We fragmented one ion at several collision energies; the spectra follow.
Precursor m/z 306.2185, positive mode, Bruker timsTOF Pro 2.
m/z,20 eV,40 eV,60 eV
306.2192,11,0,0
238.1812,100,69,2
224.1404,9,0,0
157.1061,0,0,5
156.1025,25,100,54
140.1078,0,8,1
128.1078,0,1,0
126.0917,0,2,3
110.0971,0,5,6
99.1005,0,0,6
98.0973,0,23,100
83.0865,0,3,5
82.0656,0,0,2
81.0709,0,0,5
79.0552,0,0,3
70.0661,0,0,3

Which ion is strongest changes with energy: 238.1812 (C14H24NO2+) at the low end, 98.0973 (C6H12N+) at the high end.
1. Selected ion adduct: [M+H]+
2. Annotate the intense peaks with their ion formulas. 238.1812 C14H24NO2+; 156.1025 C8H14NO2+; 98.0973 C6H12N+
3. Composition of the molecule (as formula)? C17H27N3O2
4. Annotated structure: O=C(COC1CCCCC1)N1CCCCC1Cn1cccn1
5. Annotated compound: 2-(cyclohexyloxy)-1-{2-[(1H-pyrazol-1-yl)methyl]piperidin-1-yl}ethan-1-one
